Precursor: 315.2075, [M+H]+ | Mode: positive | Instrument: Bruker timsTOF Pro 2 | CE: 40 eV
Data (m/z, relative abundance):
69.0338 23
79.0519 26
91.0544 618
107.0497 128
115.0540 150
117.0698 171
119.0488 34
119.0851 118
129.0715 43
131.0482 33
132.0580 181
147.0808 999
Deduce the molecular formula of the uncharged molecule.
C19H26N2O2
SMILES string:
COc1ccccc1C=CCN1CCCN(C(=O)C2CC2)CC1
